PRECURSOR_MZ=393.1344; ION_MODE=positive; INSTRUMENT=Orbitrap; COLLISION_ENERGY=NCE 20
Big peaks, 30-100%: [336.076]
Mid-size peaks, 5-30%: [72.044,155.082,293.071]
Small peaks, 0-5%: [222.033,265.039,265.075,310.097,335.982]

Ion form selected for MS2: [M+H]+. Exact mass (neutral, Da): 392.1267. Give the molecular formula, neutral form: C16H20N6O4S. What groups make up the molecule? amide, imide, urea, thioether, furan. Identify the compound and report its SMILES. CC(Sc1nnc(-c2ccco2)n1CCC(N)=O)C(=O)NC(=O)NC1CC1.
